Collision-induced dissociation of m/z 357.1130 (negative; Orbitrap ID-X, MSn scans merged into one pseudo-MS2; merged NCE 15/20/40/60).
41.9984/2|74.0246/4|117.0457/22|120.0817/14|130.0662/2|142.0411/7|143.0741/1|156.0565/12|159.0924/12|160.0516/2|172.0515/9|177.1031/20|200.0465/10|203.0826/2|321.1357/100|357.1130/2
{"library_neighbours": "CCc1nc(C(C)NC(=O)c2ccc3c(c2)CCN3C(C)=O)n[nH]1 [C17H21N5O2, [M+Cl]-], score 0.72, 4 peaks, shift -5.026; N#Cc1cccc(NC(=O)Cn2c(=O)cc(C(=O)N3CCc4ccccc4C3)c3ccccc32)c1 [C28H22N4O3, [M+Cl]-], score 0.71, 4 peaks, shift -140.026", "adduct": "[M+Cl]-", "candidate_formulas": "C15H19FN4O3 (-1.6 ppm), C18H18N4O2 (+1.9 ppm), C10H19F5N4O2 (+2.4 ppm); 21 CHNOPSFCl formulas within 5 ppm", "formula": "C18H18N4O2", "neutral_losses": "ClH (hydrogen chloride) to 321.1357", "smiles": "Cc1cccc(C)c1NC(=O)CNC(=O)c1ccc2[nH]ncc2c1"}
